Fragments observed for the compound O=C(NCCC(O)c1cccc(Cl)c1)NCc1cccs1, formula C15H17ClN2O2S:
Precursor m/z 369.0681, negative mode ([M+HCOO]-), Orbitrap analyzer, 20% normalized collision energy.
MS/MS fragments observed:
**s (above 30% of base peak)** 44.9977, 323.0617 [C15H16ClN2O2S-]
**m (5-30%)** 184.0526 [C9H11ClNO-], 210.0317 [C10H9ClNO2-]
**w (below 5%)** 41.9980 [CNO-], 44.0137 [CH2NO-]
